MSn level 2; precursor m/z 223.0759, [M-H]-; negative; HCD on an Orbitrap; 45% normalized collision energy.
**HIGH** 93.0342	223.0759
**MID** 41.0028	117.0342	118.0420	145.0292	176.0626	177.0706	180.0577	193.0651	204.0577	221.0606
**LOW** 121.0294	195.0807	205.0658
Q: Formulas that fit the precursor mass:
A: C7H16N2O4S (+0.4 ppm), C10H13ClN4 (+1.3 ppm), C15H12O2 (-2.5 ppm), C10H12F4O (+3.3 ppm); 8 CHNOPSFCl formulas within 5 ppm
Q: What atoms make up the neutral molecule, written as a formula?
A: C15H12O2
Q: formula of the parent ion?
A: C15H11O2-
Q: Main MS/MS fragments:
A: 145.0292 C9H5O2-; 117.0342 C8H5O-; 93.0342 C6H5O-
Q: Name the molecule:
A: 4-Hydroxychalcone
Q: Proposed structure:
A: O=C(C=Cc1ccc(O)cc1)c1ccccc1
